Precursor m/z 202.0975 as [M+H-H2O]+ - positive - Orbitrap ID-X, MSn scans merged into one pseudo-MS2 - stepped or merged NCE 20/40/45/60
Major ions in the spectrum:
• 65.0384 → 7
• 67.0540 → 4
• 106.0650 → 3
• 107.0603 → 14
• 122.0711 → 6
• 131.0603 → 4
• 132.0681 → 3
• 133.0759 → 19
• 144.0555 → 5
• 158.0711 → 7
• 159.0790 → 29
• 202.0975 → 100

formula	C11H13N3O2
groups	carboxylic acid, pyrazole
smiles	c1cc(-n2c(C)cc(C(=O)O)c2C)nn1C
